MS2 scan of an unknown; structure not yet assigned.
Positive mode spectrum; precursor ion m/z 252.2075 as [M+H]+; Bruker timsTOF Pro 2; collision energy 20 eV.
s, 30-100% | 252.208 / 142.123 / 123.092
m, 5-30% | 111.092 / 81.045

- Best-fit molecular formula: C14H25N3O
- What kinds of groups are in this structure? alcohol, tertiary amine, piperidine, imidazole
- Structure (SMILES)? OC(C)C1CCCN(Cc2nccn2C(C)C)C1
